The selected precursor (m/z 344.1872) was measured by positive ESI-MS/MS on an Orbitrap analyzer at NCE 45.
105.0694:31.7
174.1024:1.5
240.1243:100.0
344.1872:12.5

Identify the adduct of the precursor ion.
[M+H]+
MONOISOTOPIC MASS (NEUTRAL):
343.1797
Deduce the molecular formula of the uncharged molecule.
C21H21N5
Compound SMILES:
CCc1ccc(Nc2ncnc3c2cnn3Cc2ccc(C)cc2)cc1
